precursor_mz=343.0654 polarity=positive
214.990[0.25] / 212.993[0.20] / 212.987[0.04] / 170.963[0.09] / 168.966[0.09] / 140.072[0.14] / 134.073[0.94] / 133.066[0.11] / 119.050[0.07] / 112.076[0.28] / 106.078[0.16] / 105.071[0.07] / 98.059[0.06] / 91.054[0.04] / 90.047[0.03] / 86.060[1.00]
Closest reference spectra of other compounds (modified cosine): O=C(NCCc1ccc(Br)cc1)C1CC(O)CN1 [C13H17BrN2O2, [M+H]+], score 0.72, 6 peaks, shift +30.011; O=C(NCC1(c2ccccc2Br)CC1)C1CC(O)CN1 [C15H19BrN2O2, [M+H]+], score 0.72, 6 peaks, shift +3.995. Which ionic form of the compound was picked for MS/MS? [M+H]+. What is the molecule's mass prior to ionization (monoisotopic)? 342.0579. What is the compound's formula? C14H19BrN2O3. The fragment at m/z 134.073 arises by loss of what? C5H10BrN2O2. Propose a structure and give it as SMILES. Cc1ccc(OC(C)C(=O)NCCCC(N)=O)c(Br)c1. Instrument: Bruker timsTOF Pro 2. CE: 40 eV. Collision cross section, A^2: 170.9.
